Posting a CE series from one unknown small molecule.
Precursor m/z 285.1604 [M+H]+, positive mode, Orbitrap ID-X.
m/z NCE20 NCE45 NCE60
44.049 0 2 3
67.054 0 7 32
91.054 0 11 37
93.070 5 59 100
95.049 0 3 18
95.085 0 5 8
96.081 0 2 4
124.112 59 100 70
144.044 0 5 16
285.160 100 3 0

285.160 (C17H21N2O2+) is most intense at low collision energy but is overtaken by 93.070 (C7H9+) at high collision energy.
1. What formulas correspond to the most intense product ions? 144.044 C9H6NO+; 124.112 C8H14N+; 95.049 C6H7O+; 93.070 C7H9+; 91.054 C7H7+; 67.054 C5H7+
2. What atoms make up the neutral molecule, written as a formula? C17H20N2O2
3. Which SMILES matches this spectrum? C1CC2CC(OC(=O)c3c[nH]c4ccccc34)CC1N2C
4. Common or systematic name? tropisetron
